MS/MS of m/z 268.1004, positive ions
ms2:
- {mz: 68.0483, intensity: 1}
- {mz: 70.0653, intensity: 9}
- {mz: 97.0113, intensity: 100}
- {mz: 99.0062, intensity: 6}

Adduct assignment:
[M+H]+
If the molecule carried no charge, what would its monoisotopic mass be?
267.0929
Which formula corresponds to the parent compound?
C13H17NO3S
Which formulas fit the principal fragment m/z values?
97.0113 C5H5S+; 70.0653 C4H8N+
Elucidated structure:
CC(CN(C(=O)Cc1ccsc1)C1CC1)C(=O)O
Substance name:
3-[N-cyclopropyl-2-(thiophen-3-yl)acetamido]-2-methylpropanoic acid
Which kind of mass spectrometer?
Bruker timsTOF Pro 2
CE:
60 eV
CCS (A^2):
156.3
